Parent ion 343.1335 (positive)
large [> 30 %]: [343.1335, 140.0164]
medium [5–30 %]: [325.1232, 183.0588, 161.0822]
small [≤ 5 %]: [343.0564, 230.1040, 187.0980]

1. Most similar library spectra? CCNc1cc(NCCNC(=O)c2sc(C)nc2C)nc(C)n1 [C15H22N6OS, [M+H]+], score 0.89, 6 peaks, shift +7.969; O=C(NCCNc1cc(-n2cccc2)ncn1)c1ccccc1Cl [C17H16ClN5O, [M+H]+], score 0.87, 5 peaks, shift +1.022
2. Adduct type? [M+H]+
3. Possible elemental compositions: C16H18N6OS (-0.2 ppm), C12H23FN2O6S (+0.4 ppm), C20H19FO4 (-1.5 ppm), C11H18F4N6S (+3.6 ppm); 39 CHNOPSFCl formulas within 5 ppm
4. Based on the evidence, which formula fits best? C16H18N6OS
5. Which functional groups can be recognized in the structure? amide, thiazole, pyrimidine
6. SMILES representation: Cc1nc(C)c(C(=O)NCCNc2cc(-n3cccc3)ncn2)s1
7. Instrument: Orbitrap ID-X
8. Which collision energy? NCE 20%
